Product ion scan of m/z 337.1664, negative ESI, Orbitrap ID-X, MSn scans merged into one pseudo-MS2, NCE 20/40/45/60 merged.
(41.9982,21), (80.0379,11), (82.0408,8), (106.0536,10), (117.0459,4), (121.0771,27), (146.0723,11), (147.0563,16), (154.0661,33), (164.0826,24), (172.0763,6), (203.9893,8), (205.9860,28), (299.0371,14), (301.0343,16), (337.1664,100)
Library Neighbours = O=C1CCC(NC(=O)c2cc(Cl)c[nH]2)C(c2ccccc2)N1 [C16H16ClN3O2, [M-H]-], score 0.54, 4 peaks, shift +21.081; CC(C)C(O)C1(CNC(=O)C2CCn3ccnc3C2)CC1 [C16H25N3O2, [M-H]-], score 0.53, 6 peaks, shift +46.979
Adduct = [M-H]-
Candidate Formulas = C9H20F2N10O2 (-0.6 ppm), C15H27FO7 (-1.2 ppm), C11H23F5N4O2 (-1.3 ppm), C19H22N4O2 (-1.8 ppm), C11H24ClFN8O (-2.6 ppm); 20 CHNOPSFCl formulas within 5 ppm
Formula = C19H22N4O2
Smiles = c1ccc2c(CC(CO)NC(=O)C3CCc4nccn4C3)c[nH]c2c1
